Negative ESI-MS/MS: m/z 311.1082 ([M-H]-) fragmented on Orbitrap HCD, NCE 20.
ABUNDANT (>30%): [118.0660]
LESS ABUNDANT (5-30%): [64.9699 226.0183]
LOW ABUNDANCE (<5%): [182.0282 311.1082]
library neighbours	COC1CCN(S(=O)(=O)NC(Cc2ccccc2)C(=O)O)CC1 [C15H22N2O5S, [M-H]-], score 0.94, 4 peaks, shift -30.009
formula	C14H20N2O4S
fragments	226.0183 C9H8NO4S-; 118.0660 C8H8N-; 64.9699 HO2S-
groups	carboxylic acid; sulfonamide; benzene ring; pyrrolidine
smiles	OC(=O)C(Cc1ccccc1)NS(=O)(=O)N1CCCC1C
